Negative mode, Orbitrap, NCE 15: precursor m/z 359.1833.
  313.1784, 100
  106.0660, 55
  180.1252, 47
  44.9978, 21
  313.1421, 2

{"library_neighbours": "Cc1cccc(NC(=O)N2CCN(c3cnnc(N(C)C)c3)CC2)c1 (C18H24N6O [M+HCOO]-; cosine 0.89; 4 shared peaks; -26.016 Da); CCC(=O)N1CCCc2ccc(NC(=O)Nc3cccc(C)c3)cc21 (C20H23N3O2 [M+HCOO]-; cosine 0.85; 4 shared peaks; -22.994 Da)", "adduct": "[M+HCOO]-", "neutral_mass": "314.1855", "candidate_formulas": "C16H22N6O (-1.3 ppm), C21H24F2 (+1.6 ppm), C8H24ClFN10 (-2.2 ppm), C11H22F4N6 (+2.8 ppm), C13H23FN6O2 (-4.9 ppm); 10 CHNOPSFCl formulas within 5 ppm", "formula": "C16H22N6O", "smiles": "Cc1ccccc1NC(=O)Nc1cnc(N(C)C)nc1N(C)C"}
